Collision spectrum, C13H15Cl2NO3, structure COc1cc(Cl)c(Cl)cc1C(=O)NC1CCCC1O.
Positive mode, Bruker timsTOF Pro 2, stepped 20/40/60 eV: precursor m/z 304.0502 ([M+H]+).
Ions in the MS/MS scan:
# high
159.9485 [C6H2Cl2O+], 202.9671 [C8H5Cl2O2+]
# mid
111.0002 [C6H4Cl+], 131.9533 [C5H2Cl2+], 144.9614 [C6H3Cl2+], 187.9436 [C7H2Cl2O2+], 219.9936 [C8H8Cl2NO2+], 286.0401 [C13H14Cl2NO2+], 304.0508 [C13H16Cl2NO3+]
# low
96.9843, 108.9844 [C6H2Cl+]
Ion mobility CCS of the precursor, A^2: 165.0
